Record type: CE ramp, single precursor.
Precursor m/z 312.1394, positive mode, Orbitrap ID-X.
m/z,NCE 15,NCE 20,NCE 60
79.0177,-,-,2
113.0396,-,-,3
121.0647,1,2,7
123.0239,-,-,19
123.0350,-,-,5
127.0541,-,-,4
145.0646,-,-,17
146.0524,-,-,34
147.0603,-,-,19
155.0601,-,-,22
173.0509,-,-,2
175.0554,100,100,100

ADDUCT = [M+H]+
FRAGMENTS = 175.0554 C11H8FO+, 147.0603 C10H8F+, 146.0524 C10H7F+, 145.0646 C10H9O+
FORMULA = C19H18FNO2
SMILES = c1(-c2ccc(F)cc2)ccc(CNCc2ccc(OC)cc2)o1
